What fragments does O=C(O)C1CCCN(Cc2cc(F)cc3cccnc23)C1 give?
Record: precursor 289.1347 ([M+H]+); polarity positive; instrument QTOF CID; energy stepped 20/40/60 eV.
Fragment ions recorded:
133.0452 139; 134.0414 58; 140.0499 90; 159.0483 52; 160.0562 999; 289.1355 618
Ion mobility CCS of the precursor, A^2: 160.8
